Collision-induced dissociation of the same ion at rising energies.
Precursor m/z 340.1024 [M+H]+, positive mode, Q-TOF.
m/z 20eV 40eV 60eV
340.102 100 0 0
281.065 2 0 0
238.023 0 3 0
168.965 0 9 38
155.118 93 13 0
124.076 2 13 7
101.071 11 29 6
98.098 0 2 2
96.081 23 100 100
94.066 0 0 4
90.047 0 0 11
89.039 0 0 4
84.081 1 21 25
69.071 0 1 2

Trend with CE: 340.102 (C15H23BrN3O+) dominant early, 96.081 (C6H10N+) dominant late.
Give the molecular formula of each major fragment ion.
168.965 C7H6Br+, 155.118 C8H15N2O+, 124.076 C7H10NO+, 101.071 C4H9N2O+, 96.081 C6H10N+, 90.047 C7H6+, 84.081 C5H10N+
Which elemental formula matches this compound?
C15H22BrN3O
What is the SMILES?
CNC(=O)CN1CCC(NCc2ccccc2Br)CC1
